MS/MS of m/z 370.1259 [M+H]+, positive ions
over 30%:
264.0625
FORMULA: C18H18F3NO4
PRECURSOR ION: C18H19F3NO4+
CLASS: Benzenoids > Benzene and substituted derivatives > Benzoic acids and derivatives
SMILES: O=C(OCCOCCO)c1ccccc1Nc1cccc(C(F)(F)F)c1
NAME: Etofenamate
INSTRUMENT: Orbitrap ID-X
COLLISION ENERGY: NCE 15%
